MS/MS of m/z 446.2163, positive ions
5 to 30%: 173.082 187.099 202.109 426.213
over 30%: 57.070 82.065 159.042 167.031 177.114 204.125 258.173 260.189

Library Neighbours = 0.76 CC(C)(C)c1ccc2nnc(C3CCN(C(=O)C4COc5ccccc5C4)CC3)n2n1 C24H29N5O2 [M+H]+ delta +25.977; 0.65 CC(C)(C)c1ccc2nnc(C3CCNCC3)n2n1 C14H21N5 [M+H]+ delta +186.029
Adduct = [M+H]+
Formula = C23H26F3N5O
Precursor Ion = C23H27F3N5O+
Fragments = 202.109 C10H12N5+, 173.082 C9H9N4+, 167.031 C9H5F2O+, 159.042 C8H6F3+, 82.065 C5H8N+, 57.070 C4H9+
Smiles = CC(C)(C)c1ccc2nnc(C3CCN(C(=O)Cc4cccc(C(F)(F)F)c4)CC3)n2n1
Instrument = Orbitrap ID-X
Collision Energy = NCE 60%
